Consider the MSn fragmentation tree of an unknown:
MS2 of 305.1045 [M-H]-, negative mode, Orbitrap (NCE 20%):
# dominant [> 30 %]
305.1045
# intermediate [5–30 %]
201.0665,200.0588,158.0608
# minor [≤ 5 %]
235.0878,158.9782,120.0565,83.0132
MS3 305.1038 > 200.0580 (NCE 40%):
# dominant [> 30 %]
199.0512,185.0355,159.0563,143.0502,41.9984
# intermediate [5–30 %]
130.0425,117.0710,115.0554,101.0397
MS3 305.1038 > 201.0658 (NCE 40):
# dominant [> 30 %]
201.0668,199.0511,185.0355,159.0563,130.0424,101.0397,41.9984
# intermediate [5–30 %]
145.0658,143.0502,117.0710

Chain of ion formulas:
C17H13N4O2- -(C6H5N2)-> C11H8N2O2-
C17H13N4O2- -(C6H4N2)-> C11H9N2O2-
Question: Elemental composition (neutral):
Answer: C17H14N4O2
Question: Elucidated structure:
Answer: Cc1onc(-c2ccccc2)c1C(=O)NN=Cc1ccncc1
